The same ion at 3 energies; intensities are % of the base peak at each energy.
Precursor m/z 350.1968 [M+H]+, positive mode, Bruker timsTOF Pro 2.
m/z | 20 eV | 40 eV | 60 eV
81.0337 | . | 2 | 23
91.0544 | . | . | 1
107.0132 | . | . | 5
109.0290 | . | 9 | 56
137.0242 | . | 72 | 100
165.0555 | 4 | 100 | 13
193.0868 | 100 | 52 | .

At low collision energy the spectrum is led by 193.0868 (C11H13O3+); at high energy, 137.0242 (C7H5O3+) takes over.
fragments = 193.0868 C11H13O3+; 165.0555 C9H9O3+; 137.0242 C7H5O3+; 109.0290 C6H5O2+; 81.0337 C5H5O+
formula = C19H27NO5
smiles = CCOc1ccc(C(=O)OCC(=O)N2CCCCCC2)cc1OCC
